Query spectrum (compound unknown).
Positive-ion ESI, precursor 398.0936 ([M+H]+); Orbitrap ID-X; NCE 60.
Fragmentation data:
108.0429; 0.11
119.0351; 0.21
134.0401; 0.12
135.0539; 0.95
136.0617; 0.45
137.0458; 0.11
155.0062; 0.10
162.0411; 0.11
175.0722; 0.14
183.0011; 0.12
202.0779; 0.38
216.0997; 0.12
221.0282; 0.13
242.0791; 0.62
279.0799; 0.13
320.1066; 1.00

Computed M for [M+H]+: 398.0936 - 1.0073 = 397.0863
Mass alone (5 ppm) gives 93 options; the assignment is C18H13ClFN7O, error +2.3 ppm, RDBE 15.
Fragment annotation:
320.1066 C16H11FN7+, loss of C2H3ClO
242.0791 C10H8N7O+, loss of C8H6ClF
221.0282 C11H7ClFN2+, loss of C7H7N5O
216.0997 C9H10N7+, loss of C9H4ClFO
202.0779 C11H9FN3+, loss of C7H5ClN4O
183.0011 C9H5ClFO+, loss of C9H9N7
155.0062 C8H5ClF+, loss of C10H9N7O
134.0401 C8H5FN+, loss of C10H9ClN6O
119.0351 C5H3N4+, loss of C13H11ClFN3O
Assign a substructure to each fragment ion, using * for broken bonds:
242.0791 *C(=O)Nc1c(*)c(C)nn1-c1ncnc2nc[nH]c12
216.0997 *Nc1c(*)c(C)nn1-c1ncnc2nc[nH]c12
183.0011 *C(=O)CC(*)c1ccc(F)cc1Cl
155.0062 *CC(*)c1ccc(F)cc1Cl
The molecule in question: TM-N1324 (C18H13ClFN7O), SMILES Cc1nn(-c2ncnc3nc[nH]c23)c2c1C(c1ccc(F)cc1Cl)CC(=O)N2.
Can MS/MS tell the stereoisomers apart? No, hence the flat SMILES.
